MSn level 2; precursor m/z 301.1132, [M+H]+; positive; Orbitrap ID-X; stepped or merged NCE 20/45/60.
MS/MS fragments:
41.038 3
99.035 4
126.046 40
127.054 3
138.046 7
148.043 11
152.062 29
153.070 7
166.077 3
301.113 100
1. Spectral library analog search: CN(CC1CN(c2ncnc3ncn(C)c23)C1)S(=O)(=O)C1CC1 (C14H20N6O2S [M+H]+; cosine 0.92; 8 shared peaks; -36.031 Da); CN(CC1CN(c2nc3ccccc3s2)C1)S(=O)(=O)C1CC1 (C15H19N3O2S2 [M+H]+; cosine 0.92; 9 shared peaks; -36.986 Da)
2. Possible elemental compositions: C12H14F6N2 (-0.6 ppm), C12H17FN4O2S (+1.0 ppm), C9H18F2N4O3S (-2.8 ppm), C9H15F3N4O4 (+4.6 ppm); 22 CHNOPSFCl formulas within 5 ppm
3. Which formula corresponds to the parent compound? C12H17FN4O2S
4. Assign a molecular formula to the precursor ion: C12H18FN4O2S+
5. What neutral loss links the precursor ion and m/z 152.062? C5H11NO2S
6. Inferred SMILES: CN(CC1CN(c2ncncc2F)C1)S(=O)(=O)C1CC1
